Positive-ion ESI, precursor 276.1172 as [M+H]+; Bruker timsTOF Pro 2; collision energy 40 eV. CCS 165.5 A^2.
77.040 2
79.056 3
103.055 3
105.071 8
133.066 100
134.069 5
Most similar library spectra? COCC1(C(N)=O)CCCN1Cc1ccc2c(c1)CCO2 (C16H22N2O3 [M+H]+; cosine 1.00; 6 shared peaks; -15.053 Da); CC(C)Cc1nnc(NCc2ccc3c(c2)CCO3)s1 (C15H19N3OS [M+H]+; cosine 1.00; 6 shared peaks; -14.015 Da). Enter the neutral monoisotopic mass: 275.1092. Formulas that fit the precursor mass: C6H19ClFN7S (+1.5 ppm), C14H17N3OS (+2.5 ppm), C12H22NO2PS (-3.5 ppm); 26 CHNOPSFCl formulas within 10 ppm. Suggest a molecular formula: C14H17N3OS. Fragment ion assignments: 133.066 C9H9O+, 105.071 C8H9+, 79.056 C6H7+. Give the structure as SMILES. CC(C)c1nnc(NCc2ccc3c(c2)CCO3)s1.
